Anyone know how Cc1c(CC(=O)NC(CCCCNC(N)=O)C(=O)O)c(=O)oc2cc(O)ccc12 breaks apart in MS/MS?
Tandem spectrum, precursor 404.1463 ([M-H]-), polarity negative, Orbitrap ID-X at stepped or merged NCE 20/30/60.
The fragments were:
- s (30-100%): 145.0971 [C6H13N2O2-], 187.0386, 188.1026 [C7H14N3O3-], 215.0334, 404.1440 [C19H22N3O7-]
- m (5-30%): 41.9979 [CNO-], 147.0440, 171.0763 [C7H11N2O3-], 189.0543, 317.1483 [C17H21N2O4-], 343.1277 [C18H19N2O5-], 361.1382 [C18H21N2O6-], 387.1175 [C19H19N2O7-]
- w (0-5%): 109.0286 [C6H5O2-], 135.0441 [C8H7O2-], 145.0647
